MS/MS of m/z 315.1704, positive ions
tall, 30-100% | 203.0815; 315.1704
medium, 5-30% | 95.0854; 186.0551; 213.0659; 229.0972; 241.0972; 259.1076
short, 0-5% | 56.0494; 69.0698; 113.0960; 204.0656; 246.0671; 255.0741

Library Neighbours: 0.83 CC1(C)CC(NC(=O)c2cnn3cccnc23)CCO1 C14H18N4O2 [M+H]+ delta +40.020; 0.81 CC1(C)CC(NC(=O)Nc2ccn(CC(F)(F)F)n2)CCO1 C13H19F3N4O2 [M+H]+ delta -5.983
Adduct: [M+H]+
Neutral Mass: 314.1630
Formula: C18H22N2O3
Precursor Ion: C18H23N2O3+
Smiles: Cn1c(=O)cc(C(=O)NC2CCOC(C)(C)C2)c2ccccc21
Instrument: Orbitrap ID-X
Collision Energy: NCE 20
